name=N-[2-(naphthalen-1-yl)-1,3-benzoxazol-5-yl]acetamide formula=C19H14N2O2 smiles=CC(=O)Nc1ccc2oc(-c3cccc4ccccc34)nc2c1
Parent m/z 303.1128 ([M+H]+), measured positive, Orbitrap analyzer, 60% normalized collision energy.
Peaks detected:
43.018 (6, C2H3O+), 80.049 (73), 81.033 (10), 107.036 (6), 108.044 (98), 109.028 (6), 128.062 (13, C10H8+), 133.039 (6, C7H5N2O+), 154.065 (34), 216.081 (6, C16H10N+), 233.083 (5), 244.075 (8, C17H10NO+), 260.094 (43, C17H12N2O+), 261.102 (100, C17H13N2O+), 262.086 (54), 303.113 (53, C19H15N2O2+)
